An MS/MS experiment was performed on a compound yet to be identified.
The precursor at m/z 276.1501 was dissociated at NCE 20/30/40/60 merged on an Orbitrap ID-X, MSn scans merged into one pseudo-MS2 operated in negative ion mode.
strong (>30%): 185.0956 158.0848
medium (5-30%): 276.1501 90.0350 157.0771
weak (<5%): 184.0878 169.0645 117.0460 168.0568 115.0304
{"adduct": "[M-H]-", "formula": "C18H19N3", "smiles": "c1(NCc2ccccc2)cccc(-c2nc(C)c(C)[nH]2)c1"}
